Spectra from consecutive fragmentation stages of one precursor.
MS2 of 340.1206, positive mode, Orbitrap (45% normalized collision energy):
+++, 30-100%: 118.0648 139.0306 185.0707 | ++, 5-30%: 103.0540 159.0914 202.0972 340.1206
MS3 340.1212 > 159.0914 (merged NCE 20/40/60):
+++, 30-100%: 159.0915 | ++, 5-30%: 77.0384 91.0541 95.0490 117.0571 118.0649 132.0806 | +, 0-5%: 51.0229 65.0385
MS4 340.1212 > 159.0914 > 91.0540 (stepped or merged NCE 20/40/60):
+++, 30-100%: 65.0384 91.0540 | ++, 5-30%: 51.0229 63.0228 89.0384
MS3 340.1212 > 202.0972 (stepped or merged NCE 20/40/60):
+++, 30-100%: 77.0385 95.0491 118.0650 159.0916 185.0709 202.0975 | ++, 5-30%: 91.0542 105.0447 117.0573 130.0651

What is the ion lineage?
C19H19ClN3O+ -(C9H8ClNO)-> C10H11N2+ -(C3H4N2)-> C7H7+
C19H19ClN3O+ -(C8H7Cl)-> C11H12N3O+
Adduct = [M+H]+
Formula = C19H18ClN3O
Smiles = Cc1c(C(=O)NC(C)c2ccc(Cl)cc2)cnn1-c1ccccc1
